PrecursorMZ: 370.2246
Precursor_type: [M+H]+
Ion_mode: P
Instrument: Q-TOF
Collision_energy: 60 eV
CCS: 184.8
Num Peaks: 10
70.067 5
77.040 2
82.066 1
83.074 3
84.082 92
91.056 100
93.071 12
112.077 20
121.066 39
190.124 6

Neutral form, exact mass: 369.2165. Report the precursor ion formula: C20H28N5O2+. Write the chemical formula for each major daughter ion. 121.066 C8H9O+; 112.077 C6H10NO+; 93.071 C7H9+; 91.056 C7H7+; 84.082 C5H10N+. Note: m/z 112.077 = C6H10NO+. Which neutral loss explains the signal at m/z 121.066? C12H19N5O. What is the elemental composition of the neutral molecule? C20H27N5O2. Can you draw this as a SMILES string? Cc1nc2n(n1)CC(NCc1ccccc1OCC(=O)N1CCCC1)CC2.
